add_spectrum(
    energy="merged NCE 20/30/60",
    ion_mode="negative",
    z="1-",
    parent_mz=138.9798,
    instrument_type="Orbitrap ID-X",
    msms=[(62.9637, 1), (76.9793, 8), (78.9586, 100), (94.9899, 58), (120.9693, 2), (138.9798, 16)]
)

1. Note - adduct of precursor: [M-H]-
2. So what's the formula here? C2H5O5P
3. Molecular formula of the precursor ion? C2H4O5P-
4. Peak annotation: 94.9899 CH4O3P-, 78.9586 O3P-, 76.9793 CH2O2P-
5. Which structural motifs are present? carboxylic acid
6. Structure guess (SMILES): O=P(O)(O)CC(=O)O
7. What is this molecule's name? Phosphonoacetic acid
